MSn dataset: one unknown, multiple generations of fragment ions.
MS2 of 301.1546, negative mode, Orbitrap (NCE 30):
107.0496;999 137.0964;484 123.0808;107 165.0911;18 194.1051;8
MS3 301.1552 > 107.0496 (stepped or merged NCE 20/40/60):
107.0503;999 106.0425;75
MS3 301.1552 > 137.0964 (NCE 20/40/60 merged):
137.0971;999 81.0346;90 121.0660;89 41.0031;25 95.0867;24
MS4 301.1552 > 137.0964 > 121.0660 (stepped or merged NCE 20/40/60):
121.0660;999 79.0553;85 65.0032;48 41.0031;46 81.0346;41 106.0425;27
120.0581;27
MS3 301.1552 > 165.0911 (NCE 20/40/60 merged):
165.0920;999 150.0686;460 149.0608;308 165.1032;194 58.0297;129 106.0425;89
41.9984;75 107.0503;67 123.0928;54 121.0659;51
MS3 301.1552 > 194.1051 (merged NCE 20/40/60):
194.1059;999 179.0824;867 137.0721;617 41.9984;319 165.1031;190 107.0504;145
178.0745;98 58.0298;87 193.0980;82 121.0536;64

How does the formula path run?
C17H21N2O3- -(C10H14N2O2)-> C7H7O-
C17H21N2O3- -(C7H7O)-> C10H14N2O2-
What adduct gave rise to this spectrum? [M-H]-
What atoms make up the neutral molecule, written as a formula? C17H22N2O3
Translate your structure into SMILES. c1(OCC(=O)NN=C2CC(=O)CC(C)(C)C2)ccccc1C
